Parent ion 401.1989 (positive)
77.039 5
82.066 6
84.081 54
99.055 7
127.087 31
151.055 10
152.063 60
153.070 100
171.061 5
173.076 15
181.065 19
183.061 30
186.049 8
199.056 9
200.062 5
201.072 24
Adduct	[M+H]+
Formula	C21H25FN4O3
Smiles	c1cccc(CNC(=O)N2CCC(NC(=O)NC)CC2)c1Oc1cccc(F)c1
Instrument	Bruker timsTOF Pro 2
Collision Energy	60 eV
Ccs	190.0
